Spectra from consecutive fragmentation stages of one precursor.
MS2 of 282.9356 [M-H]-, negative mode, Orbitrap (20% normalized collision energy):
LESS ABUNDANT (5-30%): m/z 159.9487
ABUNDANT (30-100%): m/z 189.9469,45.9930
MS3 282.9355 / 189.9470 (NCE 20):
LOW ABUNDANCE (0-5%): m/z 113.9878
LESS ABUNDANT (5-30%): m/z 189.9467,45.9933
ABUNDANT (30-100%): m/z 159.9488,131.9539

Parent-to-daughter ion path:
C7H5Cl2N2O4S-, minus CH3NO2S gives C6H2Cl2NO2-
Q: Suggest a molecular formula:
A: C7H6Cl2N2O4S
Q: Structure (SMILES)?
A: Clc1cc(Cl)c(S(=O)(=O)NC)c([N+](=O)[O-])c1
